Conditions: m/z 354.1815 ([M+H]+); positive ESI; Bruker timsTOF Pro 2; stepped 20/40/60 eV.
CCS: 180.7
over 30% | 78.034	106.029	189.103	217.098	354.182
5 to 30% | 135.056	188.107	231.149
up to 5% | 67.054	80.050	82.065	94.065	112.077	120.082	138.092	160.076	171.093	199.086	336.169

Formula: C20H23N3O3
Smiles: O=C(Nc1ccc(CCO)cc1)C1CCN(C(=O)c2ccccn2)CC1
